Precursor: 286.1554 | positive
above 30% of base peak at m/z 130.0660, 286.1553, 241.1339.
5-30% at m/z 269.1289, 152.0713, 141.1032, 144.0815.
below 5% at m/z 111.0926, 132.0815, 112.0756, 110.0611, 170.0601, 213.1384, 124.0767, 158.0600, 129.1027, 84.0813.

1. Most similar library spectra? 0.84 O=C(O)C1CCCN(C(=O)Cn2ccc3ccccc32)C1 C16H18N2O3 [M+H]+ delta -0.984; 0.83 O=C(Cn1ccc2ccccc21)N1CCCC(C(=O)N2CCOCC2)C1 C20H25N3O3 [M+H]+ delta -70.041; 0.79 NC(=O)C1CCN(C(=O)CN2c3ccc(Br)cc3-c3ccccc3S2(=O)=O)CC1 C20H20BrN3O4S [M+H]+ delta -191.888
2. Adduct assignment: [M+H]+
3. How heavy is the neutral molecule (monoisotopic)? 285.1477
4. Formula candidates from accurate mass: C8H21ClFN7O (+0.4 ppm), C9H19N9S (-1.0 ppm), C16H19N3O2 (+1.4 ppm), C11H22F3N3S (-1.9 ppm), C10H25Cl2N5 (-2.0 ppm); 22 CHNOPSFCl formulas within 10 ppm
5. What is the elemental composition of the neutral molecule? C16H19N3O2
6. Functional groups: amide, benzene ring, indole, piperidine
7. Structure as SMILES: c1ccc2c(c1)ccn2CC(=O)N1CCCC(C(N)=O)C1
8. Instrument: Bruker timsTOF Pro 2
9. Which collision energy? 20 eV
10. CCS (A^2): 164.4
